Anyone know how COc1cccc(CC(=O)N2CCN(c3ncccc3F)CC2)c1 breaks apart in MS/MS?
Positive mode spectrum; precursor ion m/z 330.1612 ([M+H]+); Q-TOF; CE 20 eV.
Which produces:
121.0652 9 C8H9O+
139.0670 11 C7H8FN2+
182.1094 100 C9H13FN3+
192.1023 2 C11H14NO2+
330.1617 57 C18H21FN3O2+
